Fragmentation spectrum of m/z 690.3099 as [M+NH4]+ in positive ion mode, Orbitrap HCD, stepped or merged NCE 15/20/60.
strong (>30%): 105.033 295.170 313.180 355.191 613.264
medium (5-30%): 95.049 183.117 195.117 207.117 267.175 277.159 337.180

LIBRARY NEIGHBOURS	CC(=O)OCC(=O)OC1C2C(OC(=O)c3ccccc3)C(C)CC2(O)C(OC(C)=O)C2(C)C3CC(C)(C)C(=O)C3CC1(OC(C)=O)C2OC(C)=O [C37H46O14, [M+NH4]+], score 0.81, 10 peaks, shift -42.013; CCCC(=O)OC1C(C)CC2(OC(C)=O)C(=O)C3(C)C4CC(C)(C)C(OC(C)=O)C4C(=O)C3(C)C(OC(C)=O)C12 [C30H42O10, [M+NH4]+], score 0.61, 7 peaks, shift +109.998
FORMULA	C35H44O13
PRECURSOR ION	C35H48NO13+
RDBE	14
CLASS	Lipids and lipid-like molecules > Prenol lipids > Diterpenoids
NP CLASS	Terpenoids; Diterpenoids; Segetane diterpenoids
GROUPS	ester, ketone, alcohol, benzene ring
SMILES	CC(=O)OC1C2(O)CC(C)C(OC(=O)c3ccccc3)C2C(OC(=O)CO)C2(OC(C)=O)CC3C(=O)C(C)(C)CC3C1(C)C2OC(C)=O
MAIN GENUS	Euphorbia
